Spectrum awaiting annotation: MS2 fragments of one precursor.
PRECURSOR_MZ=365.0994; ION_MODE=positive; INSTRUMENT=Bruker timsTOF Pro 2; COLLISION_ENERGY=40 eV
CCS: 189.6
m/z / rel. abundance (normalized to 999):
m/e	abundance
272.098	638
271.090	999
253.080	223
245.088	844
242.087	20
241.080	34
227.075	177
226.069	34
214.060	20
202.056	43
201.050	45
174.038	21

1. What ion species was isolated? [M+H]+
2. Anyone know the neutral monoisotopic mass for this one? 364.0915
3. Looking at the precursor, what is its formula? C17H21N2O3S2+
4. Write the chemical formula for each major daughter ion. 272.098 C15H16N2OS+, 271.090 C15H15N2OS+, 253.080 C15H13N2S+, 245.088 C14H15NOS+, 241.080 C14H13N2S+, 226.069 C14H12NS+
5. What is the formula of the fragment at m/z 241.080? C14H13N2S+
6. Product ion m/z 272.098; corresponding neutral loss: C2H5O2S
7. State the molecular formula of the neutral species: C17H20N2O3S2
8. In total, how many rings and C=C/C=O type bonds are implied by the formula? 9
9. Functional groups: aniline nitrogen, sulfonamide, benzene ring, thiazole
10. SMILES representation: CCS(=O)(=O)N1CCc2cc(-c3csc(C4CCCO4)n3)ccc21
11. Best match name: 1-(ethanesulfonyl)-5-[2-(oxolan-2-yl)-1,3-thiazol-4-yl]-2,3-dihydro-1H-indole
